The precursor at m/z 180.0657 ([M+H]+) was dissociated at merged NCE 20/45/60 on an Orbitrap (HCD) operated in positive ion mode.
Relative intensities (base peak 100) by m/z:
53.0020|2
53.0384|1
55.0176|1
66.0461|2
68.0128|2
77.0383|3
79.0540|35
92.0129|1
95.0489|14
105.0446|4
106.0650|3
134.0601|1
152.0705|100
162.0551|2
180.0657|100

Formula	C9H9NO3
Smiles	O=C(O)c1cc2c(cn1)OCCC2
